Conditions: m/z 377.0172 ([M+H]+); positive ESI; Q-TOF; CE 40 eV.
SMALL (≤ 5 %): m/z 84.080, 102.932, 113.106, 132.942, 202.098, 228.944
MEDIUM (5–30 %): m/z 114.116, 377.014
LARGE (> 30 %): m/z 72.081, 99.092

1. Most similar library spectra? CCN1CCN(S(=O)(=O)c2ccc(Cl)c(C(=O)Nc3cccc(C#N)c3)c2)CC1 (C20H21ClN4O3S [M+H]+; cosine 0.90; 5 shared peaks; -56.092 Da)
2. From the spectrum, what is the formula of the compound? C13H17BrN2O4S
3. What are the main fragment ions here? 114.116 C6H14N2+; 99.092 C5H11N2+; 72.081 C4H10N+
4. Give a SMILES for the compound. CCN1CCN(S(=O)(=O)c2ccc(C(=O)O)cc2Br)CC1
